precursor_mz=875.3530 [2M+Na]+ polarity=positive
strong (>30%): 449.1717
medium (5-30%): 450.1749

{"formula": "C20H30N2O6S", "instrument": "Bruker timsTOF Pro 2", "collision_energy": "40 eV", "ccs": "285.9"}
